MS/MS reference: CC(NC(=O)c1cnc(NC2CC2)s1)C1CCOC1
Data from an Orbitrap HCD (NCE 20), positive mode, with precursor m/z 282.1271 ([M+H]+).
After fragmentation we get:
major (> 30 %): 282.1270,167.0273
moderate (5–30 %): 141.0480,174.0662
minor (≤ 5 %): 180.9841,109.0758,162.9735,184.0538
